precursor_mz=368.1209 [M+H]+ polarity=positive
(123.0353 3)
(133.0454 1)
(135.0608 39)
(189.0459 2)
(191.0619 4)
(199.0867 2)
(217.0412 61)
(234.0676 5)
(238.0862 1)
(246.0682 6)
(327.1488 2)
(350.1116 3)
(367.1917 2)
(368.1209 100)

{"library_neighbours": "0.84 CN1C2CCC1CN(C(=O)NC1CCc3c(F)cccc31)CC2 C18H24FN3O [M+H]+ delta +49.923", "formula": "C20H15F2N3O2", "fragments": "246.0682 C12H9FN3O2+; 234.0676 C11H9FN3O2+; 217.0412 C11H6FN2O2+; 191.0619 C10H8FN2O+; 135.0608 C9H8F+", "rdbe": "14", "groups": "amide; benzene ring; aryl fluoride", "smiles": "O=C(NC1CC1c1cccc(F)c1)c1ccc(=O)n(-c2ccc(F)cc2)n1", "instrument": "Bruker timsTOF Pro 2", "collision_energy": "20 eV", "ccs": "195.5"}
